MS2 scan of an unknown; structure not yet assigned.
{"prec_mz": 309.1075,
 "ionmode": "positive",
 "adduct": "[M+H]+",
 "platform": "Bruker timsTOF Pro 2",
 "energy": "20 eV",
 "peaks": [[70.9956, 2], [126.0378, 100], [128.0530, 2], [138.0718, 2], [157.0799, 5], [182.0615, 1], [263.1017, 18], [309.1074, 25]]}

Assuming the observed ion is [M+H]+, M is 309.1075 - 1.0073 = 308.1002 Da.
Taking C15H17FN2O2S from the 51 candidates at 10 ppm (+2.4 ppm error, RDBE 8).
Peak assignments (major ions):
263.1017 C14H16FN2S+, loss of formic acid (or H2O + CO) (CH2O2)
157.0799 C7H13N2S+, loss of C8H5FO2
Match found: C15H17FN2O2S / CCc1nc(CN(C)C(C(=O)O)c2ccccc2F)cs1
